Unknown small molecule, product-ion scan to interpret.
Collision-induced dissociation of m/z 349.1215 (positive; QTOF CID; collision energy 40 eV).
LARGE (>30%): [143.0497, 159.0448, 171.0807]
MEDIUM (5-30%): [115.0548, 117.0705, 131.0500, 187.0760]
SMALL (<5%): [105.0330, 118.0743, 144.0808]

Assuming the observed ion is [M+H]+, M is 349.1215 - 1.0073 = 348.1142 Da.
Within 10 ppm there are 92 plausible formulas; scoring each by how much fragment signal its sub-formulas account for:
C17H20N2O4S -0.4 ppm, 100%
C15H14F2N6O2 -1.2 ppm, 100%
C11H21N6O3PS +2.5 ppm, 100%
C16H18FN4O2P -2.6 ppm, 100%
C10H17FN8O3S +4.0 ppm, 100%
Same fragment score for C17H20N2O4S and C15H14F2N6O2; reported formula C17H20N2O4S (error -0.4 ppm, RDBE 9).
Candidate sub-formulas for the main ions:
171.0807 C12H11O+, loss of C5H10N2O3S
143.0497 C10H7O+, loss of C7H14N2O3S
117.0705 C9H9+, loss of C8H12N2O4S
115.0548 C9H7+, loss of C8H14N2O4S
The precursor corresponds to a C17H20N2O4S species with structure CCOc1ccc(S(=O)(=O)NC2CC(=O)N(C)C2)c2ccccc12.
